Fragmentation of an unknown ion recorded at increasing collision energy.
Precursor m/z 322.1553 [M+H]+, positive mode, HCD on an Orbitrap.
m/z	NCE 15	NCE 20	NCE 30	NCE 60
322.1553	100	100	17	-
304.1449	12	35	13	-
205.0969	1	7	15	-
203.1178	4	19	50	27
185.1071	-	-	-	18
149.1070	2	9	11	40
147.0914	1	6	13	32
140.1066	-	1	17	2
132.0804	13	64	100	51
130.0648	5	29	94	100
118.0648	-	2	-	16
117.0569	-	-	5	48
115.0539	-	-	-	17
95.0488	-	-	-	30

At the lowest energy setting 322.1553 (C19H20N3O2+) is the base peak; at the highest, 130.0648 (C9H8N+) is.
formula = C19H19N3O2
smiles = C1(c2ccccc2)=NOC(C(=O)N2CCCC2c2cccnc2)C1
